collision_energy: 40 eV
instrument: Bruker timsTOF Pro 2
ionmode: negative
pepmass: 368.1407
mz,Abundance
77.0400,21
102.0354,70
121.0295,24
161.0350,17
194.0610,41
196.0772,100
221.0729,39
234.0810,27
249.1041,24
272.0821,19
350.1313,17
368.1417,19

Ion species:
[M-H]-
Neutral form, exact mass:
369.1477
Parent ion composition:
C23H18N3O2-
Precursor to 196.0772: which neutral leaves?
C10H8N2O
Which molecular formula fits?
C23H19N3O2
Which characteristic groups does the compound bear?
amide; nitrile; benzene ring
Best-matching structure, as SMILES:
CC(NC(=O)c1ccccc1NC(=O)c1ccccc1)c1ccc(C#N)cc1
Name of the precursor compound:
2-benzamido-N-[1-(4-cyanophenyl)ethyl]benzamide
